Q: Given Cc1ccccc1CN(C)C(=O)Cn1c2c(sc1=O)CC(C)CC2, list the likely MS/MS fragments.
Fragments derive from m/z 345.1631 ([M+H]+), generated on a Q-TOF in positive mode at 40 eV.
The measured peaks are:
M/Z	Abund
105.070	100
154.069	30
182.064	22
79.055	5
103.055	5
77.039	4
